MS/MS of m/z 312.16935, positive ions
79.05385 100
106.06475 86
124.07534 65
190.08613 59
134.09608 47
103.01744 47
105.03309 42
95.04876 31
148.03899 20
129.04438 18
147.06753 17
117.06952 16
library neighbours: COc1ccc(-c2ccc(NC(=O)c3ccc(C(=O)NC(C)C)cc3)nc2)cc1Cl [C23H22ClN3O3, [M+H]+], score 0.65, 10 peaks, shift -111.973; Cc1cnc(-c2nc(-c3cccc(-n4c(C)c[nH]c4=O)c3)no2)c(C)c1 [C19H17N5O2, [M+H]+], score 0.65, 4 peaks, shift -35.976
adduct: [M+H]+
neutral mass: 311.1634
formula: C18H21N3O2
fragments: 190.08613 C11H12NO2+; 134.09608 C9H12N+; 106.06475 C7H8N+; 103.01744 C7H3O+; 79.05385 C6H7+
smiles: c1cc(C(=O)NC(C)C)ccc1C(=O)Nc1cc(C)cc(C)n1
instrument: Orbitrap ID-X
collision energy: 60% (normalized)
